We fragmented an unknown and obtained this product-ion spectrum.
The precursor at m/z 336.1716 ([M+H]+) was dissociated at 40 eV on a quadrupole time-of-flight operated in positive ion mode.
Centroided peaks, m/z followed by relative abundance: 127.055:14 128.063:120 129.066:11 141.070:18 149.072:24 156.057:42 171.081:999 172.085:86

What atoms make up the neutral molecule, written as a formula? C20H21N3O2. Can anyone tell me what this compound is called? N-[(4-methoxynaphthalen-2-yl)methyl]-4H,5H,6H,7H-pyrazolo[1,5-a]pyridine-2-carboxamide. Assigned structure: COc1cc(CNC(=O)c2cc3n(n2)CCCC3)cc2ccccc12.
